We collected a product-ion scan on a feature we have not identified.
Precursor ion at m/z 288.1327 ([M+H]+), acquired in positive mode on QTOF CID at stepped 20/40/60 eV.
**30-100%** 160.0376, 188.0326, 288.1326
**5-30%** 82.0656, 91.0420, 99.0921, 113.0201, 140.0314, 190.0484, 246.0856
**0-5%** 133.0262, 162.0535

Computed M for [M+H]+: 288.1327 - 1.0073 = 287.1254
Of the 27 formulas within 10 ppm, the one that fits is C13H16F3N3O (+3.1 ppm, RDBE 6).
Explaining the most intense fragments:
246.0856 C10H11F3N3O+, loss of C3H6
190.0484 C8H7F3NO+, loss of C5H10N2
188.0326 C8H5F3NO+, loss of C5H12N2
160.0376 C7H5F3N+, loss of C6H12N2O
99.0921 C5H11N2+, loss of C8H6F3NO
91.0420 C6H5N+, loss of C7H12F3N2O
82.0656 C5H8N+, loss of C8H9F3N2O
The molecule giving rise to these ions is Cc1ncc(C(F)(F)F)cc1C(=O)N1CC(N)CC1C (C13H16F3N3O).
